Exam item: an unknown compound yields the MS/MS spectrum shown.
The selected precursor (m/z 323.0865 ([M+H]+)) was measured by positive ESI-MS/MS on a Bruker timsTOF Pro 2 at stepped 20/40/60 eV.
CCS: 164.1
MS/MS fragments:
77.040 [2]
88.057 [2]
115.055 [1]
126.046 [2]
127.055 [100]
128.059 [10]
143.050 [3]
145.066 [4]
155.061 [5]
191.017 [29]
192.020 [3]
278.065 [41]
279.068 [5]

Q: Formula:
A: C15H15FN2O3S
Q: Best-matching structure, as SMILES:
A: NC(=O)C1CC(F)CN1S(=O)(=O)c1cccc2ccccc12
